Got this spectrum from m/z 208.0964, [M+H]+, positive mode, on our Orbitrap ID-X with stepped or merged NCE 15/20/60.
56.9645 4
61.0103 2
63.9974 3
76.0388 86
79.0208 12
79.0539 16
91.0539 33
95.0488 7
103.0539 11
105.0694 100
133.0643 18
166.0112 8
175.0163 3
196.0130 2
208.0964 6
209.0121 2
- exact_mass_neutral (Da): 207.0895
- Formula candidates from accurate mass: C11H13NO3 (-2.0 ppm), C6H14ClN5O (+2.1 ppm), C5H14N5O2P (+3.0 ppm); 4 CHNOPSFCl formulas within 5 ppm
- Deduce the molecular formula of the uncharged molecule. C11H13NO3
- Interpreted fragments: 105.0694 C8H9+, 91.0539 C7H7+, 76.0388 C2H6NO2+
- Which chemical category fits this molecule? Organic acids and derivatives / Carboxylic acids and derivatives
- Which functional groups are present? carboxylic acid, amide, benzene ring
- What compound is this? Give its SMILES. c1cccc(CCC(=O)NCC(=O)O)c1
- What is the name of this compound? Phenylpropionylglycine
